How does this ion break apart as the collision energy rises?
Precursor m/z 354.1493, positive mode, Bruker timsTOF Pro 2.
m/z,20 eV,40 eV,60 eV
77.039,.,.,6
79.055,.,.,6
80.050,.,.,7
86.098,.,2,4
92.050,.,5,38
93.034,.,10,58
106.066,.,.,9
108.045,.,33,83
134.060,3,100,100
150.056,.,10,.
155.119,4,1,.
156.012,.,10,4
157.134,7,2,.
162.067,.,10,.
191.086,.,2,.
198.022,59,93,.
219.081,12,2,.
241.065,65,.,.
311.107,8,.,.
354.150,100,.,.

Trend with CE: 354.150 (C16H24N3O4S+) dominant early, 134.060 (C8H8NO+) dominant late.
{"adduct": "[M+H]+", "fragments": "241.065 C10H13N2O3S+, 198.022 C8H8NO3S+, 134.060 C8H8NO+, 108.045 C6H6NO+, 93.034 C6H5O+, 92.050 C6H6N+", "formula": "C16H23N3O4S", "smiles": "CC(=O)Nc1ccc(S(=O)(=O)N(C)CC(=O)N2CCCCC2)cc1", "name": "N-(4-{methyl[2-oxo-2-(piperidin-1-yl)ethyl]sulfamoyl}phenyl)acetamide"}
